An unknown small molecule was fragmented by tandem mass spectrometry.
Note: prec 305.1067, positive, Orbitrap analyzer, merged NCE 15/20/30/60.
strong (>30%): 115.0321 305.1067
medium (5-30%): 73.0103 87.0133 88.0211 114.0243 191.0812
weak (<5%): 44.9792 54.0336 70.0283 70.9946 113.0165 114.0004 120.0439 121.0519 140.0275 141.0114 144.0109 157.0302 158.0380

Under [M+H]+, neutral M equals 305.1067 - 1.0073 = 304.0994 Da.
Candidates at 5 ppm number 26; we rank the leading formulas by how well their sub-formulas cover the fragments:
C14H16N4O2S +0.1 ppm, 100%
C11H17FN4O3S -3.7 ppm, 100%
C9H17ClN8S +2.9 ppm, 91%
C9H16F4N4OS +4.4 ppm, 89%
C9H19F3N4S2 -3.0 ppm, 80%
Tied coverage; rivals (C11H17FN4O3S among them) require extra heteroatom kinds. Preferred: C14H16N4O2S, +0.1 ppm, RDBE 9.
Interpretation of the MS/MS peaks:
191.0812 C10H11N2O2+, loss of C4H6N2S
158.0380 C5H8N3OS+, loss of C9H9NO
141.0114 C5H5N2OS+, loss of C9H12N2O
115.0321 C4H7N2S+, loss of C10H10N2O2
114.0243 C4H6N2S+, loss of C10H11N2O2
Proposed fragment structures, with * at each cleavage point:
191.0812 *C(=O)NN=Cc1ccccc1OCC
158.0380 *NC(=O)c1sc(N)nc1C
141.0114 *C(=O)c1sc(N)nc1C
115.0321 *c1sc(N)nc1C
Answer: C14H16N4O2S, CCOc1ccccc1C=NNC(=O)c1sc(N)nc1C
